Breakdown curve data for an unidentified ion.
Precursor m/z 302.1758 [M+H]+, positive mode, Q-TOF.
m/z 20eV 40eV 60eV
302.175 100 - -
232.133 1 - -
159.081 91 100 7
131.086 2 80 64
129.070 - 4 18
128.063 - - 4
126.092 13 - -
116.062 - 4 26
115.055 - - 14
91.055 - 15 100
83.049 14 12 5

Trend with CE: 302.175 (C18H24NO3+) dominant early, 91.055 (C7H7+) dominant late.
Question: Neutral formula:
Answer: C18H23NO3
Question: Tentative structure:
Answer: O=C(c1cccc2c1CCCC2)N1CCOC2(CCOC2)C1
